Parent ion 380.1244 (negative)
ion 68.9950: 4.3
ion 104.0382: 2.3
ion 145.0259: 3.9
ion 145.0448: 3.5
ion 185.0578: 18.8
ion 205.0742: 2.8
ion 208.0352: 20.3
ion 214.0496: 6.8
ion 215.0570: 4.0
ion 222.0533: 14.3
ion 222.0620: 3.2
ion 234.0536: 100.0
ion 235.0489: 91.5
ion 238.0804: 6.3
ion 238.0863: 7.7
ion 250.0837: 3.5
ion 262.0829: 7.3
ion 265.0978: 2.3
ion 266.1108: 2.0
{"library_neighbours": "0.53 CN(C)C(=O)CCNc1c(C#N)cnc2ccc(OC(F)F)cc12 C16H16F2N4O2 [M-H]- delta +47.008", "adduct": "[M-H]-", "formula": "C18H18F3N3O3", "fragments": "222.0533 C12H7F3N-, 214.0496 C10H7F3NO-, 185.0578 C10H8F3-", "smiles": "Cn1cc(C(=O)NC(c2cccc(C(F)(F)F)c2)C2CCC2)c(=O)[nH]c1=O", "instrument": "Bruker timsTOF Pro 2", "collision_energy": "60 eV", "ccs": "193.9"}
